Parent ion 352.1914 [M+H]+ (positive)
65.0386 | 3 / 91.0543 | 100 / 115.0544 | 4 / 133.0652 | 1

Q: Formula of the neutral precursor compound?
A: C22H25NO3
Q: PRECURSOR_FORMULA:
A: C22H26NO3+
Q: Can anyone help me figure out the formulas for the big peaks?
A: 115.0544 C9H7+, 91.0543 C7H7+, 65.0386 C5H5+
Q: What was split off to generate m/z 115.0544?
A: C13H19NO3
Q: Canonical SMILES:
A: O=C(N1CCC(COCc2ccccc2)C1)C1(O)Cc2ccccc2C1
Q: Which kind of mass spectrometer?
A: Bruker timsTOF Pro 2
Q: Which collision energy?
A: 60 eV
Q: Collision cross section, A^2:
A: 179.8
